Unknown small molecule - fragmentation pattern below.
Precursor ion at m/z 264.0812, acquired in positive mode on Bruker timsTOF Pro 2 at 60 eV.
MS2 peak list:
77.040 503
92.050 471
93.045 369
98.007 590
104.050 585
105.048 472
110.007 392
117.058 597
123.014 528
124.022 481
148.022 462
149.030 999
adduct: [M+H]+
formula: C12H13N3O2S
smiles: CCCn1nccc1C=Cc1ncc(C(=O)O)s1
